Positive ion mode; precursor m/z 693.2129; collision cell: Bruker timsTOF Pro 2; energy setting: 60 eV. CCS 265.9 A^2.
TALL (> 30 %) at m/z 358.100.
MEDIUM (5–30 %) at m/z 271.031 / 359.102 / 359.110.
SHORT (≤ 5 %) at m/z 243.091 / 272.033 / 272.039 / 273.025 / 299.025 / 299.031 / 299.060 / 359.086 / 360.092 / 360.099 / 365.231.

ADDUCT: [2M+H]+
FORMULA: C17H13F3N4O
